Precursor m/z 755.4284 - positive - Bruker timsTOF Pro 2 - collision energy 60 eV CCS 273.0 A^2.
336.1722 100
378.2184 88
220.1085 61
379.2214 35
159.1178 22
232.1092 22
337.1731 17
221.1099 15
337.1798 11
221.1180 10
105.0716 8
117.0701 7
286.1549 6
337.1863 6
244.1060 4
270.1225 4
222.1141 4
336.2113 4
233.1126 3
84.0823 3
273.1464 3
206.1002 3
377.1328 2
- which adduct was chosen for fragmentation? [2M+H]+
- Formula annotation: C23H27N3O2
- Fragment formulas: 378.2184 C23H28N3O2+, 336.1722 C20H22N3O2+, 220.1085 C11H14N3O2+
- Notes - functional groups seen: amide, benzene ring, pyridine, pyrrolidine
- Putative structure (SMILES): Cc1ccc(C2CC(C)N(C(=O)c3cc(C(C)C)nc4onc(C)c34)C2)cc1
